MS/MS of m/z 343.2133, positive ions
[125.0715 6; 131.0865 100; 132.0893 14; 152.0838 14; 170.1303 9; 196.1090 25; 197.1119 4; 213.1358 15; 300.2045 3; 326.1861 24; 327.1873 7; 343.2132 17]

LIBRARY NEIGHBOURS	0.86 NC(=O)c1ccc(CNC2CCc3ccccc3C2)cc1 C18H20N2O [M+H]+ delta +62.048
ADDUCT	[M+H]+
NEUTRAL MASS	342.2056
CANDIDATE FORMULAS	C11H28ClFN8O (+0.5 ppm), C10H28FN8O2P (+1.0 ppm), C19H26N4O2 (+1.3 ppm), C14H29F3N4S (-1.4 ppm), C16H30N4O2S (-8.5 ppm); 34 CHNOPSFCl formulas within 10 ppm
FORMULA	C19H26N4O2
FRAGMENTS	326.1861 C19H24N3O2+, 300.2045 C18H26N3O+, 213.1358 C9H17N4O2+, 196.1090 C9H14N3O2+, 170.1303 C8H16N3O+, 152.0838 C7H10N3O+, 131.0865 C10H11+, 125.0715 C6H9N2O+
NEUTRAL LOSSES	H3N (ammonia) to 326.1861, CHNO (isocyanic acid) to 300.2045
RDBE	9
GROUPS	urea; benzene ring; piperidine
NAME	N-[(2,3-dihydro-1H-inden-5-yl)methyl]-4-(2-oxoimidazolidin-1-yl)piperidine-1-carboxamide
SMILES	O=C(NCc1ccc2c(c1)CCC2)N1CCC(N2CCNC2=O)CC1
INSTRUMENT	Bruker timsTOF Pro 2
COLLISION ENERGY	20 eV
CCS	182.1
